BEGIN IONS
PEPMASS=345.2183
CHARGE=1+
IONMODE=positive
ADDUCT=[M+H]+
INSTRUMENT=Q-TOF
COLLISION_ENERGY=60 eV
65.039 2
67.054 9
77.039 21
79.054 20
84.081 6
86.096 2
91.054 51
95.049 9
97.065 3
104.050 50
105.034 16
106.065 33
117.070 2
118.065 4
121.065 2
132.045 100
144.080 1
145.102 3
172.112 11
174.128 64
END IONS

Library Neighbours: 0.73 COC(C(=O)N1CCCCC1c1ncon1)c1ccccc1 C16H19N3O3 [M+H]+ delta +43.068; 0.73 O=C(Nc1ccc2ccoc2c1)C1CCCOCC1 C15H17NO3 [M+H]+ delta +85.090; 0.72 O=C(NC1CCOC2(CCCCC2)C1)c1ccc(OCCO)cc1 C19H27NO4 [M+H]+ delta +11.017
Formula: C20H28N2O3
Fragments: 174.128 C12H16N+; 132.045 C8H6NO+; 106.065 C7H8N+; 105.034 C7H5O+; 104.050 C7H6N+; 91.054 C7H7+; 79.054 C6H7+; 77.039 C6H5+
Smiles: COC(=O)C1CCCC1NC(C(=O)N1CCCCC1)c1ccccc1
